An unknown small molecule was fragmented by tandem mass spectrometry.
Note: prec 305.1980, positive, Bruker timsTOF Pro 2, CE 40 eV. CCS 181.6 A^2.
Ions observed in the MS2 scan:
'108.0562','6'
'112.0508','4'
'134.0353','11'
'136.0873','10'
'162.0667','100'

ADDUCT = [M+H]+
FORMULA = C16H24N4O2
SMILES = O=C(NCC1(O)CCCCCC1)Nc1cnc(C2CC2)nc1
